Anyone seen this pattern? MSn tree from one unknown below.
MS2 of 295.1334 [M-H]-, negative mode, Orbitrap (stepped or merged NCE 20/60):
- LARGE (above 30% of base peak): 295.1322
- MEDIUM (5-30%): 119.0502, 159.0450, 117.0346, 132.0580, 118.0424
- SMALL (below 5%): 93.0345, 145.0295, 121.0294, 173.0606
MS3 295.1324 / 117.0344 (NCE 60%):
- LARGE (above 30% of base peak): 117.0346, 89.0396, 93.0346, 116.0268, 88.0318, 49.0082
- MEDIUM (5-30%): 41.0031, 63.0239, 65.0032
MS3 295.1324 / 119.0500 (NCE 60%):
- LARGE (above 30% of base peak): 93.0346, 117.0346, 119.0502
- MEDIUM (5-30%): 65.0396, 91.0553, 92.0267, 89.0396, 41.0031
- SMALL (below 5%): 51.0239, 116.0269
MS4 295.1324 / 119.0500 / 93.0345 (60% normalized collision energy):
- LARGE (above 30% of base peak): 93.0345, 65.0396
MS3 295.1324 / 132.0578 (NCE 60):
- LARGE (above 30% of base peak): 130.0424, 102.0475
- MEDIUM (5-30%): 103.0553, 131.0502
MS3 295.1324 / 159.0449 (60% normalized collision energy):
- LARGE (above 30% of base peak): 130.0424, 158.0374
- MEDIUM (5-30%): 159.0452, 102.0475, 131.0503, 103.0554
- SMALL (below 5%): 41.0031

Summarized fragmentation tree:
C19H19O3-, minus C11H14O2 gives C8H5O-
C19H19O3-, minus C11H12O2 gives C8H7O-, minus C2H2 gives C6H5O-
C19H19O3-, minus C10H11O2 gives C9H8O-
C19H19O3-, minus C9H12O gives C10H7O2-
Question: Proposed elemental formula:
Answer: C19H20O3
Question: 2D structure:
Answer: O=C(C=Cc1ccc(O)cc1)CCCCc1ccc(O)cc1
Question: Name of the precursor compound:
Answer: 1,7-Bis(4-hydroxyphenyl)hept-1-en-3-one
